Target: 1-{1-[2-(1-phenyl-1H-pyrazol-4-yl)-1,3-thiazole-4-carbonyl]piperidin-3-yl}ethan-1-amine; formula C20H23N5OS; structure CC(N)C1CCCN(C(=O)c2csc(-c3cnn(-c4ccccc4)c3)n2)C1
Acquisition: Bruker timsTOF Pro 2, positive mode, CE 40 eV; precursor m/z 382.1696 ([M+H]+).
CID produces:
182.0722 11
226.0441 7
254.0390 100
256.0528 3
272.0497 7
Collision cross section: 200.5
